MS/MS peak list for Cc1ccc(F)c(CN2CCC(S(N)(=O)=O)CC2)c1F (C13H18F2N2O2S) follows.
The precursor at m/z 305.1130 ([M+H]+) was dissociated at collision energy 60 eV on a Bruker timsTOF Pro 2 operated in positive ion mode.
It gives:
141.0519:100[C8H7F2+] 101.0390:50[C8H5+] 121.0451:13[C8H6F+] 75.0231:10 91.0546:8[C7H7+] 95.0296:7[C6H4F+] 115.0363:5[C6H5F2+] 129.0453:3 74.0149:2 140.0431:2[C8H6F2+]
